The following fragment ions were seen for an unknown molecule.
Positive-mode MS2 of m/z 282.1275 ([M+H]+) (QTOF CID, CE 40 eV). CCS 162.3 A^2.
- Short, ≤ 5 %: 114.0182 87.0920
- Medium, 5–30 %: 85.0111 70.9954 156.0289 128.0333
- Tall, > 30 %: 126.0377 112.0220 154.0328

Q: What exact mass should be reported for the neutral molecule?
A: 281.1198
Q: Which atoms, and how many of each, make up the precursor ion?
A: C13H20N3O2S+
Q: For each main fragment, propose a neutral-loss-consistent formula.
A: 154.0328 C7H8NOS+, 126.0377 C6H8NS+, 112.0220 C5H6NS+, 87.0920 C4H11N2+
Q: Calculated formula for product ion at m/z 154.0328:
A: C7H8NOS+
Q: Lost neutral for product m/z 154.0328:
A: C6H12N2O
Q: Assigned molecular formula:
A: C13H19N3O2S
Q: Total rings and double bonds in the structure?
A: 6
Q: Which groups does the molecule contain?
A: amide; piperazine; thiazole
Q: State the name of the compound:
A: 1-(4-acetylpiperazin-1-yl)-3-(2-methyl-1,3-thiazol-4-yl)propan-1-one
Q: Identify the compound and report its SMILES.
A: CC(=O)N1CCN(C(=O)CCc2csc(C)n2)CC1
